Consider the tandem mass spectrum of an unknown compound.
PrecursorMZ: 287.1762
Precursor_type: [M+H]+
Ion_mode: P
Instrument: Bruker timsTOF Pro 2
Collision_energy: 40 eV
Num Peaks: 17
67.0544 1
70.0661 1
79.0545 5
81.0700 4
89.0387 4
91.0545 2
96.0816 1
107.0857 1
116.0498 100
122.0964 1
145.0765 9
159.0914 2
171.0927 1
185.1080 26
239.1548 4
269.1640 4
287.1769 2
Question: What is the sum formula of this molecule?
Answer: C17H22N2O2
Question: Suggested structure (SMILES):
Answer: N#Cc1cccc(CN2CCCC2C2COCCC2O)c1
